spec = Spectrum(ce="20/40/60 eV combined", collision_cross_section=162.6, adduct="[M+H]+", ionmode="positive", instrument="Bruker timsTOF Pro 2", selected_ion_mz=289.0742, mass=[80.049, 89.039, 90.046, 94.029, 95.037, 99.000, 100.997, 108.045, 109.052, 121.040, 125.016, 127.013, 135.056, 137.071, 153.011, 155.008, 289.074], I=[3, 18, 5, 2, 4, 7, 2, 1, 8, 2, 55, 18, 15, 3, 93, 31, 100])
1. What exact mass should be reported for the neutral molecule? 288.0666
2. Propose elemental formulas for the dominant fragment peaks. 153.011 C8H6ClO+; 135.056 C7H7N2O+; 125.016 C7H6Cl+; 90.046 C7H6+; 89.039 C7H5+
3. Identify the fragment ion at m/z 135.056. C7H7N2O+
4. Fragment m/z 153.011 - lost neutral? C7H8N2O
5. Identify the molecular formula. C15H13ClN2O2
6. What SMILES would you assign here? Cc1cccc(C(=O)N2CCOc3ccncc32)c1Cl
